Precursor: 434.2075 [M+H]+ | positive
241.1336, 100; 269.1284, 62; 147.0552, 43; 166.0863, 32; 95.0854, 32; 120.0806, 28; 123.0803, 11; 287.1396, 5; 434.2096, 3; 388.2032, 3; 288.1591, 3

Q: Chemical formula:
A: C25H27N3O4
Q: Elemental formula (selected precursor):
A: C25H28N3O4+
Q: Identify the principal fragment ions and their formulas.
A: 269.1284 C16H17N2O2+, 241.1336 C15H17N2O+, 166.0863 C9H12NO2+, 147.0552 C8H7N2O+, 95.0854 C7H11+
Q: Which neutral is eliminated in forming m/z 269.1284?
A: C9H11NO2
Q: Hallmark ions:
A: 120.0806 = phenylalanine immonium
Q: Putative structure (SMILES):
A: O=C(NC(Cc1ccccc1)C(=O)O)C1CCC(Cn2cnc3ccccc3c2=O)CC1
Q: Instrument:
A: Orbitrap ID-X
Q: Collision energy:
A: 30% (normalized)
